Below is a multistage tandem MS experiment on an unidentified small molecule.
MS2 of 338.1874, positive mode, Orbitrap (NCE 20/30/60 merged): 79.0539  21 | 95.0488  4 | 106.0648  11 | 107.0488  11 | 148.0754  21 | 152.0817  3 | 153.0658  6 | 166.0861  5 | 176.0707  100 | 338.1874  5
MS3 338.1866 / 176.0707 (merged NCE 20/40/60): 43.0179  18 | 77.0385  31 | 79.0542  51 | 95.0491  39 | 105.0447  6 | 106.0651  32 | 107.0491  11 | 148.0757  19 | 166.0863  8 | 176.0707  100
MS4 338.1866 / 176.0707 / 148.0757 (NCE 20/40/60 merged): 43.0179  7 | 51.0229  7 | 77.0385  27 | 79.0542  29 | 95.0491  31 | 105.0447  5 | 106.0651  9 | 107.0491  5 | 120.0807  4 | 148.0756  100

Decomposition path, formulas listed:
C20H24N3O2+, minus C10H14N2 gives C10H10NO2+, minus CO gives C9H10NO+
Question: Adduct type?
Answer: [M+H]+
Question: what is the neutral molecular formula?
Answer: C20H23N3O2
Question: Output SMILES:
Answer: CC(=O)Nc1cc(C(=O)N2CCN(c3ccccc3)CC2)ccc1C
